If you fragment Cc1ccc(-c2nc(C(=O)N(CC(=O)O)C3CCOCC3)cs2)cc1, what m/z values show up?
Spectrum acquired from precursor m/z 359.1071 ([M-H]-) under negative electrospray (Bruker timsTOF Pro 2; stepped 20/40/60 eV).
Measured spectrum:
- HIGH [above 30% of base peak]: 198.0592 / 315.1168 / 359.1064
- MID [5-30%]: 174.0379 / 188.0541 / 230.0512 / 341.0964
- LOW [below 5%]: 114.0031 / 228.0861 / 231.0604 / 256.0308 / 270.0823 / 285.1069
Ion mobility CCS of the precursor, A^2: 196.4
